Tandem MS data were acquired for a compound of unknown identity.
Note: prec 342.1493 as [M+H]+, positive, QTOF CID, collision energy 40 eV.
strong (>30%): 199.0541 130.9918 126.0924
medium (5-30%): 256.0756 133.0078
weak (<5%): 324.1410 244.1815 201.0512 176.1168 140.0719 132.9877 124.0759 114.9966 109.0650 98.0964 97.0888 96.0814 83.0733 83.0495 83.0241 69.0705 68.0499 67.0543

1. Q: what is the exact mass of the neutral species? 341.1409
2. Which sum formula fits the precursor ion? C15H24N3O4S+
3. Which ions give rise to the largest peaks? 199.0541 C8H11N2O2S+, 130.9918 C3H3N2O2S+, 126.0924 C7H12NO+
4. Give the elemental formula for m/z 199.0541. C8H11N2O2S+
5. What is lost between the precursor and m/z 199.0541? C7H13NO2
6. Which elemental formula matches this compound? C15H23N3O4S
7. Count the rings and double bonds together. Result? 6
8. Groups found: carboxylic acid, sulfonamide, piperidine, pyrazole
9. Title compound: 2-{1-[(1-cyclopentyl-1H-pyrazol-4-yl)sulfonyl]piperidin-3-yl}acetic acid
10. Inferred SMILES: O=C(O)CC1CCCN(S(=O)(=O)c2cnn(C3CCCC3)c2)C1
